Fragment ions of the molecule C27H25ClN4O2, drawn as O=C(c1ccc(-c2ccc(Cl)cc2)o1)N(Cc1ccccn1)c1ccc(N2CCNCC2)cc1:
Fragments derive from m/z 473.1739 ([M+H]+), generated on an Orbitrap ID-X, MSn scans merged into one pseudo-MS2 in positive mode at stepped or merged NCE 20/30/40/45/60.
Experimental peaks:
133.0758:23[C8H9N2+] 149.0152:27[C9H6Cl+] 161.0708:100 203.1054:22 205.0053:41[C11H6ClO2+] 211.1104:16[C13H13N3+] 226.1340:59[C14H16N3+] 268.1683:45 295.1558:44[C17H19N4O+] 339.0895:28[C19H16ClN2O2+] 381.1241:18[C21H20ClN3O2+] 473.1739:11[C27H26ClN4O2+]
